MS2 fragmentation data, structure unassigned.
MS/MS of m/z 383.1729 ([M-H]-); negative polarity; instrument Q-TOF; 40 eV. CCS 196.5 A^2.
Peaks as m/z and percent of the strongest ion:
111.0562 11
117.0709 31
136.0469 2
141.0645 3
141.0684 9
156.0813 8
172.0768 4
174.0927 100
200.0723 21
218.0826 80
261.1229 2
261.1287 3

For [M-H]- the neutral molecule weighs 383.1729 + 1.0073 = 384.1802.
Formula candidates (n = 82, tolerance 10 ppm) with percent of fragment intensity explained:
C20H24N4O4 +1.1 ppm, 99%
C10H22F2N10O4 +2.1 ppm, 100%
C14H25N8O3P +3.8 ppm, 100%
Parsimony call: C20H24N4O4 (+1.1 ppm, RDBE 11) beats C10H22F2N10O4, which covers the fragments equally but needs more heteroatom kinds.
Interpreting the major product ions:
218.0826 C12H12NO3-, loss of C8H11N3O
200.0723 C12H10NO2-, loss of C8H13N3O2
174.0927 C11H12NO-, loss of C9H11N3O3
156.0813 C11H10N-, loss of C9H13N3O4
141.0684 C6H9N2O2-, loss of C14H14N2O2
117.0709 C9H9-, loss of C11H14N4O4
111.0562 C5H7N2O-, loss of C15H16N2O3
Cleavage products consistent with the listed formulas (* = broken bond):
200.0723 *C(=O)CNC(=O)c1ccc2c(c1)CCC2
174.0927 *CNC(=O)c1ccc2c(c1)CCC2
141.0684 *OC(C)C(*)c1nc(C)no1
117.0709 *c1ccc2c(c1)CCC2
Conclusion: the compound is Cc1noc(C2C(C)OCCN2C(=O)CNC(=O)c2ccc3c(c2)CCC3)n1, formula C20H24N4O4.
